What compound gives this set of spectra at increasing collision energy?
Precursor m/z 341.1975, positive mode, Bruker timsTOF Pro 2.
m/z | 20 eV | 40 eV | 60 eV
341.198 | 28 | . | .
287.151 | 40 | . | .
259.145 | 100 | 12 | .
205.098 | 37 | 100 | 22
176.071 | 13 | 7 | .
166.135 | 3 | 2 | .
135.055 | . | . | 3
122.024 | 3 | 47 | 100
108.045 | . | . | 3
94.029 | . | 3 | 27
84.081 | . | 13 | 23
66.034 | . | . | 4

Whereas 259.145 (C15H19N2O2+) is the most intense fragment under gentle conditions, 122.024 (C6H4NO2+) prevails under harsh ones.
adduct	[M+H]+
formula	C19H24N4O2
smiles	Cc1cnn(CC2CCCN2C(=O)c2ccc(OCC3CC3)nc2)c1
name	2-(cyclopropylmethoxy)-5-{2-[(4-methyl-1H-pyrazol-1-yl)methyl]pyrrolidine-1-carbonyl}pyridine
